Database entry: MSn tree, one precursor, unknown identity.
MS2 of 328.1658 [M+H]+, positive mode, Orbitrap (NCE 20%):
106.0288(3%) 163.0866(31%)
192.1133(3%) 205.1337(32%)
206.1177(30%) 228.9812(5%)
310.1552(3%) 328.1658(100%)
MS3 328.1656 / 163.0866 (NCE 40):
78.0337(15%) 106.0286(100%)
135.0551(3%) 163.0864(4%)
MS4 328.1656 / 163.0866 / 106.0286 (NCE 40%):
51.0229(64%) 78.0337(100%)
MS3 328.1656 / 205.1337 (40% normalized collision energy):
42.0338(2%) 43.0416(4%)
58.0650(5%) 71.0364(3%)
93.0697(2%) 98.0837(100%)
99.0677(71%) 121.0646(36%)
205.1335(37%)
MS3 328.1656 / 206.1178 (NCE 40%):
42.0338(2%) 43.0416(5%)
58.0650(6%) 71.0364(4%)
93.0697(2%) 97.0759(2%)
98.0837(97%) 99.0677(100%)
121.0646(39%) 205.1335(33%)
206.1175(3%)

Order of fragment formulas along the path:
C18H22N3O3+, minus C9H11NO2 gives C9H11N2O+, minus C3H7N gives C6H4NO+
C18H22N3O3+, minus C6H5NO2 gives C12H17N2O+
C18H22N3O3+, minus C6H6N2O gives C12H16NO2+
What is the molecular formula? C18H21N3O3. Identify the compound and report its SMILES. N(CCCNC(=O)COc1ccc(C)cc1)C(=O)c1cccnc1. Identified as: N-[3-(2-p-Tolyloxy-acetylamino)-propyl]-nicotinamide.
